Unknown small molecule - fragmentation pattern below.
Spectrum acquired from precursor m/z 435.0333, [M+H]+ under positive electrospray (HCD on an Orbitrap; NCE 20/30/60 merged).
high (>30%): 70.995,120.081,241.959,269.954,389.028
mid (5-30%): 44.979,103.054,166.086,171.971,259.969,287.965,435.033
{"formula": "C20H16Cl2N2O3S", "smiles": "O=C(Cc1csc(-c2c(Cl)cccc2Cl)n1)NC(Cc1ccccc1)C(=O)O"}
